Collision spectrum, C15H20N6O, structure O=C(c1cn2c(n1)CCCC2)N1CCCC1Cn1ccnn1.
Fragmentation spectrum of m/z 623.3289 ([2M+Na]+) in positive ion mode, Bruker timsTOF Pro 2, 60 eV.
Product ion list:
158.082	12
214.096	2
226.097	2
232.145	8
254.127	100
295.153	6
323.160	75
CCS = 240.6
